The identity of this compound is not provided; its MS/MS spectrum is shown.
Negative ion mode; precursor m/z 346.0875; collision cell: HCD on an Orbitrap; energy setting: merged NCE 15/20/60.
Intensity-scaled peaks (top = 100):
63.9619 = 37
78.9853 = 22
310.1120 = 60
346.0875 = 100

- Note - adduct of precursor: [M+Cl]-
- Anyone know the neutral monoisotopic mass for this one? 311.1191
- Precursor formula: C15H21ClNO4S-
- Exercise: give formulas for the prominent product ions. 310.1120 C15H20NO4S-; 78.9853 CH3O2S-; 63.9619 O2S-
- Annotate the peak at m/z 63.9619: O2S-
- What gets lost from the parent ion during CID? ClH (hydrogen chloride) to 310.1120
- Empirical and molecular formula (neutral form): C15H21NO4S
- Ring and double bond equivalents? 6
- Structural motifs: amide; sulfone; benzene ring
- Structure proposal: CCCCOc1ccc(C(=O)NC2CCS(=O)(=O)C2)cc1
